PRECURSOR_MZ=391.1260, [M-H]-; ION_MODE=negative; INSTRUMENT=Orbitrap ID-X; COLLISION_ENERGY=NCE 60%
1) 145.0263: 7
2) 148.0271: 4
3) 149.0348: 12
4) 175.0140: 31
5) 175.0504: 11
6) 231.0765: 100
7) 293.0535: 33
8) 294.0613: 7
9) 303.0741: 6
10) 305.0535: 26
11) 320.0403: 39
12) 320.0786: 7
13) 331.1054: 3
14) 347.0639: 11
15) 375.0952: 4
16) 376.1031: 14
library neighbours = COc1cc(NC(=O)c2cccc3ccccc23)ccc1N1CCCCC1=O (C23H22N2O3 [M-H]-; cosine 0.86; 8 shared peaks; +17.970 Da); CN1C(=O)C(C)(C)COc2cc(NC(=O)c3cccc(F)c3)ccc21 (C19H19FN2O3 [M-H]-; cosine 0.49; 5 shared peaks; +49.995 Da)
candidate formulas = C13H25FO12 (+0.7 ppm), C14H20F3N6O2P (-1.2 ppm), C10H26ClN6O6P (-1.8 ppm), C11H21N8O6P (+2.8 ppm), C20H19F3N2O3 (-3.8 ppm); 74 CHNOPSFCl formulas within 5 ppm
formula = C20H19F3N2O3
fragments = 376.1031 C19H15F3N2O3-; 375.0952 C19H14F3N2O3-; 231.0765 C12H11N2O3-; 175.0504 C9H7N2O2-; 145.0263 C7H4F3-
smiles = COc1ccc(NC(=O)c2cccc(C(F)(F)F)c2)cc1N1CCCCC1=O
